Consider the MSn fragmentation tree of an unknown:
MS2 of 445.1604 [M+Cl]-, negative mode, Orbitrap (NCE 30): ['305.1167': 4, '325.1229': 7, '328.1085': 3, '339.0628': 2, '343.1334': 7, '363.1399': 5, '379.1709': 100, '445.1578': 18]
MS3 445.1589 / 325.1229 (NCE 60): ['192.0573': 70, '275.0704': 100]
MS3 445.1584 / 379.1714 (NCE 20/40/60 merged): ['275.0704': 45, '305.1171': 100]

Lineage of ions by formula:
C22H28ClF2O5-, minus CH3ClO gives C21H25F2O4-
1. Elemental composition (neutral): C22H28F2O5
2. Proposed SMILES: CC1CC2C3CC(F)C4=CC(=O)C=CC4(C)C3(F)C(O)CC2(C)C1(O)C(=O)CO
